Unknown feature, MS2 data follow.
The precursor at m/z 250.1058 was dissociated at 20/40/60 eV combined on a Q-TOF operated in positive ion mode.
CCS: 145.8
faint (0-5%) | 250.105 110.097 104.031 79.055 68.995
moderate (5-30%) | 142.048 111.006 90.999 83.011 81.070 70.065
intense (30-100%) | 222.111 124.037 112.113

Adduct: [M+H-CH3OH]+
Formula: C12H18F3NO3
Smiles: C(C(=O)N(C)C1(C(=O)OC)CCCCC1)C(F)(F)F
